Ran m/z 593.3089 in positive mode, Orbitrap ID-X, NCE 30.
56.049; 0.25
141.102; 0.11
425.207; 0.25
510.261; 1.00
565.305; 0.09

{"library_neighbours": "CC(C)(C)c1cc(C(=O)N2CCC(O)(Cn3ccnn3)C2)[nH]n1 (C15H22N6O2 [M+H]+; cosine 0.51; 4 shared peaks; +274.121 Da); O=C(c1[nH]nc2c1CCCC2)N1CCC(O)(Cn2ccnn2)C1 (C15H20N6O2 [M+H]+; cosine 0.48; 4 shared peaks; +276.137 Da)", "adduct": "[M+H]+", "neutral_mass": "592.3023", "formula": "C32H36N10O2", "fragments": "510.261 C29H32N7O2+, 425.207 C25H25N6O+, 56.049 C3H6N+", "smiles": "CN1CCN(c2ccc3nc(-c4ccc5nc(-c6cccc(OCCCC(=O)NCCCN=[N+]=[N-])c6)[nH]c5c4)[nH]c3c2)CC1", "name": "Targapremir-210"}
